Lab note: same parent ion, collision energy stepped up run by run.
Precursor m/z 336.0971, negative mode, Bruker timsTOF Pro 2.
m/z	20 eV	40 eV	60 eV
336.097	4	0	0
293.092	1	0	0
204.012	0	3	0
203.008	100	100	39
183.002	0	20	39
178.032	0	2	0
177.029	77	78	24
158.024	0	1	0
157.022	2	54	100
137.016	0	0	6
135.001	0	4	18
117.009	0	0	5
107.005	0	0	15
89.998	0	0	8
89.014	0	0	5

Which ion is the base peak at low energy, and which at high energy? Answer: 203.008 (C7H2F3N2O2-) and 157.022 (C6H3F2N2O-), respectively.
adduct: [M-H]-
fragments: 203.008 C7H2F3N2O2-, 183.002 C7HF2N2O2-, 177.029 C6H4F3N2O-, 157.022 C6H3F2N2O-
formula: C16H14F3N3O2
smiles: O=C(NCC1Cc2ccccc21)Nc1cc(C(F)(F)F)c[nH]c1=O
name: 3-({bicyclo[4.2.0]octa-1,3,5-trien-7-yl}methyl)-1-[2-oxo-5-(trifluoromethyl)-1,2-dihydropyridin-3-yl]urea
